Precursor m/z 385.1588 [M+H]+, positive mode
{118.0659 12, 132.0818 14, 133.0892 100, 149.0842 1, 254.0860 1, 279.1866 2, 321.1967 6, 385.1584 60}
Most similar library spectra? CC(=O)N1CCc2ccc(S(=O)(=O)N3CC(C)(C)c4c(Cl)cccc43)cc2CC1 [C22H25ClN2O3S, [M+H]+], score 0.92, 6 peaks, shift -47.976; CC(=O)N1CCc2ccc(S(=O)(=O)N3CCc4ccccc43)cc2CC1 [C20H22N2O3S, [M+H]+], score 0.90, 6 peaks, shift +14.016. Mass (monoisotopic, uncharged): 384.1508. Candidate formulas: C21H24N2O3S (+2.0 ppm), C18H22F2N2O5 (+4.8 ppm), C14H25FN2O9 (-7.5 ppm), C20H23F3O4 (-8.6 ppm); 112 CHNOPSFCl formulas within 10 ppm. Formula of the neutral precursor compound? C21H24N2O3S. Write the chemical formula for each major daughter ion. 133.0892 C9H11N+; 132.0818 C9H10N+; 118.0659 C8H8N+. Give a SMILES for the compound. CC(=O)N1CCc2ccc(S(=O)(=O)N3c4ccccc4CC3C)cc2CC1. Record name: 1-{7-[(2-methyl-2,3-dihydro-1H-indol-1-yl)sulfonyl]-2,3,4,5-tetrahydro-1H-3-benzazepin-3-yl}ethan-1-one. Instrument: Bruker timsTOF Pro 2. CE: 20 eV. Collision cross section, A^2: 179.8.
